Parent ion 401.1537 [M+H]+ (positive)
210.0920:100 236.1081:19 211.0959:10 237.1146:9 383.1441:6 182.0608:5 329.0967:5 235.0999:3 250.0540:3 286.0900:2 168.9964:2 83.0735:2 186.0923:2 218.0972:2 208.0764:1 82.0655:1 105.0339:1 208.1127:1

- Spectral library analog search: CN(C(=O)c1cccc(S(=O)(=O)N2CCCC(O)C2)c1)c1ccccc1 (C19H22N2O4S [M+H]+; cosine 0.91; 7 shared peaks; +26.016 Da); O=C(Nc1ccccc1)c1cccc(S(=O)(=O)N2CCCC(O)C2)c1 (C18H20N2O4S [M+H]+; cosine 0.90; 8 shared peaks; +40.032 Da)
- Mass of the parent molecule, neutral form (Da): 400.1457
- Which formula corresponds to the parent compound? C21H24N2O4S
- Identify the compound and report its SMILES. O=C(c1cccc(S(=O)(=O)N2CCCC(O)C2)c1)N1CCCc2ccccc21
- Instrument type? Bruker timsTOF Pro 2
- CE: 40 eV
- CCS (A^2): 192.9
